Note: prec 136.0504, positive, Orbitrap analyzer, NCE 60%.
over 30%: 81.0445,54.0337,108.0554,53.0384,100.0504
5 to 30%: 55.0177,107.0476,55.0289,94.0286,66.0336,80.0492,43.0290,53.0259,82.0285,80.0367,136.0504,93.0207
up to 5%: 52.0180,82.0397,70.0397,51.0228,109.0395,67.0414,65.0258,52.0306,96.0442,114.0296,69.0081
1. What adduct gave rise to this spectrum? [M+H]+
2. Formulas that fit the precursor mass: C6H5N3O (-1.0 ppm)
3. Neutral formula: C6H5N3O
4. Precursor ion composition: C6H6N3O+
5. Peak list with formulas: 108.0554 C5H6N3+; 107.0476 C5H5N3+; 70.0397 C2H4N3+; 51.0228 C4H3+
6. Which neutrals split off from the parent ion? CO (carbon monoxide) to 108.0554
7. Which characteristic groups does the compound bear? furan
8. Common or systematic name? 3-(furan-2-yl)-1H-1,2,4-triazole
9. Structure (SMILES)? c1coc(-c2ncn[nH]2)c1
